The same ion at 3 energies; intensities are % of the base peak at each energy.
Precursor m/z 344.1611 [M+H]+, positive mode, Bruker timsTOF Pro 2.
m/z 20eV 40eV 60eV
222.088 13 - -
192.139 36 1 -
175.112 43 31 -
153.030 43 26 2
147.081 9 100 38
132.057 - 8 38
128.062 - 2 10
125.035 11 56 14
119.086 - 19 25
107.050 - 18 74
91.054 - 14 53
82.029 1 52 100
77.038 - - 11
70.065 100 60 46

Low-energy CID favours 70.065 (C4H8N+), whereas high-energy CID favours 82.029 (C4H4NO+).
Major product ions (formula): 222.088 C10H12N3O3+, 192.139 C12H18NO+, 175.112 C12H15O+, 153.030 C6H5N2O3+, 147.081 C10H11O+, 125.035 C5H5N2O2+, 119.086 C9H11+, 107.050 C7H7O+
What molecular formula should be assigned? C18H21N3O4
SMILES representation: CCOc1ccc(C2CCCN2C(=O)Cn2ccc(=O)[nH]c2=O)cc1
Best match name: 1-{2-[2-(4-ethoxyphenyl)pyrrolidin-1-yl]-2-oxoethyl}-1,2,3,4-tetrahydropyrimidine-2,4-dione
